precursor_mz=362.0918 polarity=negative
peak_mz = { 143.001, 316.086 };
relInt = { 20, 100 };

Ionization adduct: [M+HCOO]-
What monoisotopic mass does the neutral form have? 317.0931
Best-fit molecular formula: C16H16ClN3O2
List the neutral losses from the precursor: CH2O2 (formic acid from the adduct) to 316.086
Equivalents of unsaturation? 10
Compound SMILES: O=C1CCC(NC(=O)c2cc(Cl)c[nH]2)C(c2ccccc2)N1
Instrument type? Orbitrap ID-X
Collision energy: 20% (normalized)
